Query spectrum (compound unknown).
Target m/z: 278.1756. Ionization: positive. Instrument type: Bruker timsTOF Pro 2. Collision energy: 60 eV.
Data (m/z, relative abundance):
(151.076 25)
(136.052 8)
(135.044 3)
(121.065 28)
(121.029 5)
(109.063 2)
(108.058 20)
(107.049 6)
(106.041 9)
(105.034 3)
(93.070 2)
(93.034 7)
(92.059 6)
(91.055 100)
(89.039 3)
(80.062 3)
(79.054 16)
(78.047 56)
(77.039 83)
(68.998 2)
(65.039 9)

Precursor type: [M+H]+
Formula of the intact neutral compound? C16H23NO3
Tentative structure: COc1cc(CN2CCC(O)(C3CC3)C2)cc(OC)c1
